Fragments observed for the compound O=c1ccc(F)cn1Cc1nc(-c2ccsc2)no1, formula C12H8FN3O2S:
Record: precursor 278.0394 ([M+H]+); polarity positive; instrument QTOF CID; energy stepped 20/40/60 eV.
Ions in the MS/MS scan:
71.0296 ... 4% / 78.0343 ... 7% "C5H4N+" / 96.0250 ... 11% "C5H3FN+" / 98.0405 ... 100% "C5H5FN+" / 126.0354 ... 72% "C6H5FNO+" / 154.0304 ... 65%
Ion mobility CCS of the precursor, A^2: 158.3
